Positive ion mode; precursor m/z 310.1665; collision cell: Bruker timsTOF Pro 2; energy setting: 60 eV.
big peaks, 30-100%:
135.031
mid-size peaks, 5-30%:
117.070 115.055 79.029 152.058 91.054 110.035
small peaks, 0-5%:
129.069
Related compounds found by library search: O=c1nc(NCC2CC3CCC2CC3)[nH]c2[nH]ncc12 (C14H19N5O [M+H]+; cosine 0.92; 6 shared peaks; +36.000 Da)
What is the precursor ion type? [M+H]+
Neutral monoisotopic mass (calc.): 309.1590
Top-ranked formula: C17H19N5O
What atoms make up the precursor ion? C17H20N5O+
Which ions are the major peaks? 152.058 C5H6N5O+, 135.031 C5H3N4O+, 117.070 C9H9+, 115.055 C9H7+, 91.054 C7H7+
Characteristic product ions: 91.054 = benzyl/tropylium
Which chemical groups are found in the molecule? benzene ring, pyrazole, pyrimidine
What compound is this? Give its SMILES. CC(C)c1ccc2c(c1)C(Nc1nc(=O)c3cn[nH]c3[nH]1)CC2
